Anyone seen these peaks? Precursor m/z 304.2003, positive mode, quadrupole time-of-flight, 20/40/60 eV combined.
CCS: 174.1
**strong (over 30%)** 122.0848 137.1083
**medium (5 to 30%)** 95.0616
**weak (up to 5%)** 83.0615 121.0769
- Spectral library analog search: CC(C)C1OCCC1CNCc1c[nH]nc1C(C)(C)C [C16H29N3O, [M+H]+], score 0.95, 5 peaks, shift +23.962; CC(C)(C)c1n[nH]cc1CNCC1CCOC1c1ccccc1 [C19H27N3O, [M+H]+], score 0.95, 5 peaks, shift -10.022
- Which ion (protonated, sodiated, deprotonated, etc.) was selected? [M+H]+
- Candidate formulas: C15H24F3N3 (+2.6 ppm), C13H21N9 (+3.4 ppm), C10H25N9S (-7.7 ppm); 9 CHNOPSFCl formulas within 10 ppm
- What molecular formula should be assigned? C15H24F3N3
- Can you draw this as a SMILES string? CC(C)(C)c1n[nH]cc1CNC1CCC(C(F)(F)F)CC1
